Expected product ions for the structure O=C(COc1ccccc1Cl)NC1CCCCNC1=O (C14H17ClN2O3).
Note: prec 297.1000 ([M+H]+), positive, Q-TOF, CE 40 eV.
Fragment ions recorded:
84.0811:100 113.0154:12 141.0109:12 111.0000:8 77.0388:8 113.1074:5 70.0658:5
Collision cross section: 166.4
